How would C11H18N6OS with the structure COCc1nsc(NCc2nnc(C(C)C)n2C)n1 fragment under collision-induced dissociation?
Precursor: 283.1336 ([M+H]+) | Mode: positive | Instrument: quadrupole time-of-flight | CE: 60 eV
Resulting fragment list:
# medium, 5 to 30%
122.072 [C6H8N3+]; 126.103 [C6H12N3+]
# strong, over 30%
94.066; 71.991; 84.082; 110.072 [C5H8N3+]; 124.088 [C6H10N3+]; 111.079; 99.001 [C3H3N2S+]; 138.103 [C7H12N3+]; 126.013 [C4H4N3S+]
